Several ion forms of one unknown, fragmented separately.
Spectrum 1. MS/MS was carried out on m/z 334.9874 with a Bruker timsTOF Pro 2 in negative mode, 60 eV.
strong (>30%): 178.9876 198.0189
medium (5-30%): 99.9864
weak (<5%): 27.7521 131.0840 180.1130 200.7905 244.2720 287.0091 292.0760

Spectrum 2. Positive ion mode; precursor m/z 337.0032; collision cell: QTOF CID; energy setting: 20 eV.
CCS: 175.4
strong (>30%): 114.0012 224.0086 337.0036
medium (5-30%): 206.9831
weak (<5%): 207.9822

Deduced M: 335.9947 from 334.9874 as [M-H]-; 335.9959 from 337.0032 as [M+H]+.
{"formula": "C12H8ClF3N2O2S", "fragments": "from the [M+H]+ precursor, 224.0086 C8H6ClF3NO+; 114.0012 C4H4NOS+", "smiles": "O=C(NCc1csc(=O)[nH]1)c1ccc(Cl)c(C(F)(F)F)c1"}
